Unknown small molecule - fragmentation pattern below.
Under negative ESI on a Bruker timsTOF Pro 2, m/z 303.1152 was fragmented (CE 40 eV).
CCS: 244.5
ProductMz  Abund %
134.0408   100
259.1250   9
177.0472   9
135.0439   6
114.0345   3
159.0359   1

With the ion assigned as [M-H]-, the free molecule has mass 303.1152 + 1.0073 = 304.1225.
Accurate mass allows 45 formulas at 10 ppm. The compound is C16H17FN2O3 (+0.5 ppm, 9 rings plus double bonds).
Formulas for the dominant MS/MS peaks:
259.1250 C15H16FN2O-, loss of carbon dioxide (CO2)
177.0472 C9H6FN2O-, loss of C7H10O2
134.0408 C8H5FN-, loss of C8H11NO3
Our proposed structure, CC1CCC(C(=O)O)CN1C(=O)c1cc2cc(F)ccc2[nH]1, matches the formula C16H17FN2O3.
Be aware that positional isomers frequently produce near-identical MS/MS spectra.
